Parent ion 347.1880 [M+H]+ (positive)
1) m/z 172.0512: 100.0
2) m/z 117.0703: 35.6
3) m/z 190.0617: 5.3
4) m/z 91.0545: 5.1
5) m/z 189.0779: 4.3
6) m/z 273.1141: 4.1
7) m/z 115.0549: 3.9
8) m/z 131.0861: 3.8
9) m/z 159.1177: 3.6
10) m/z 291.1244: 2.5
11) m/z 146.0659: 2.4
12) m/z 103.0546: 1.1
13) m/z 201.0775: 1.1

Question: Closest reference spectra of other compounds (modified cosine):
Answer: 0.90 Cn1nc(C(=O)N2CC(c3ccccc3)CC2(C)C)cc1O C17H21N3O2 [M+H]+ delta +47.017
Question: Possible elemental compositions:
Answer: C18H23FN4O2 (+0.6 ppm), C11H23FN10S (-1.3 ppm), C15H27ClF4N2 (+2.4 ppm), C13H24ClFN8 (+3.1 ppm), C21H22N4O (+3.9 ppm); 42 CHNOPSFCl formulas within 10 ppm
Question: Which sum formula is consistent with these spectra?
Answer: C21H22N4O
Question: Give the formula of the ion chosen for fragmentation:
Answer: C21H23N4O+
Question: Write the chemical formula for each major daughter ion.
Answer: 273.1141 C17H13N4+; 189.0779 C9H9N4O+; 172.0512 C9H6N3O+; 117.0703 C9H9+; 91.0545 C7H7+
Question: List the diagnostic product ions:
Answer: 91.0545 = benzyl/tropylium
Question: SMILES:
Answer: CC1(C)CC(c2ccccc2)CN1C(=O)c1ncn(-c2ccccc2)n1
Question: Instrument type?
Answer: Bruker timsTOF Pro 2
Question: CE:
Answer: 40 eV
Question: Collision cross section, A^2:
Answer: 187.7
